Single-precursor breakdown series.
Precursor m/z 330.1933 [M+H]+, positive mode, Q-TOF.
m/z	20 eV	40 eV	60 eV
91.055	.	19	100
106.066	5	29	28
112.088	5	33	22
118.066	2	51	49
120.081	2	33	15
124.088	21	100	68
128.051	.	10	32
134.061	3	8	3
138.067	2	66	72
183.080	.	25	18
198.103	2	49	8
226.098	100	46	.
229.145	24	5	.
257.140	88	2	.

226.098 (C13H12N3O+) dominates at low energy and 91.055 (C7H7+) at high energy.
FRAGMENTS	257.140 C14H17N4O+, 229.145 C13H17N4+, 226.098 C13H12N3O+, 138.067 C6H8N3O+, 128.051 C9H6N+, 124.088 C6H10N3+, 120.081 C8H10N+, 118.066 C8H8N+
FORMULA	C17H23N5O2
SMILES	CC(=O)N(C)Cc1ccccc1NCC(=O)Nc1cc(C)nn1C
NAME	N-{[2-({[(1,3-dimethyl-1H-pyrazol-5-yl)carbamoyl]methyl}amino)phenyl]methyl}-N-methylacetamide
